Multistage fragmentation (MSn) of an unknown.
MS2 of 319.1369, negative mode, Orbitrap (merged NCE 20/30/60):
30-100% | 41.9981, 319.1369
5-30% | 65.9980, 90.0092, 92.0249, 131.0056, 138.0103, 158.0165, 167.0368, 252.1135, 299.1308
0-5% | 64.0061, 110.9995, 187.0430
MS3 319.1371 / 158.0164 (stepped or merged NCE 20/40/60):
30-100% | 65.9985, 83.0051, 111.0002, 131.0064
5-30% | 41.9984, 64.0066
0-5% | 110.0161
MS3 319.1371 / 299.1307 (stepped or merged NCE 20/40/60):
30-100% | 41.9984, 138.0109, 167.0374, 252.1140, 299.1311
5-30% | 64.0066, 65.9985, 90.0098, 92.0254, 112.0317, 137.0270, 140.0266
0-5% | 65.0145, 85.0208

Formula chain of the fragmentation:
C16H17F2N4O-, minus FH gives C16H16FN4O-
Adduct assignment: [M-H]-
Write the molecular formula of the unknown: C16H18F2N4O
Write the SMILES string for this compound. Cc1ccccc1CC1CN(C(=O)Nc2cnn(C(F)F)c2)C1
